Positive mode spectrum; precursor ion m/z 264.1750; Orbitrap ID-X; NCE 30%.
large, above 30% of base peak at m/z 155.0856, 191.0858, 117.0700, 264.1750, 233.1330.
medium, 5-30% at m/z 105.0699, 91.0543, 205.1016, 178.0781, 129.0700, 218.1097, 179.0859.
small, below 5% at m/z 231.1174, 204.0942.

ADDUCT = [M+H]+
FORMULA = C19H21N
FRAGMENTS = 191.0858 C15H11+, 155.0856 C12H11+, 117.0700 C9H9+
CLASS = Benzenoids / Dibenzocycloheptenes
SMILES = C(CNC)CC1c2ccccc2C=Cc2ccccc21
NAME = protriptyline
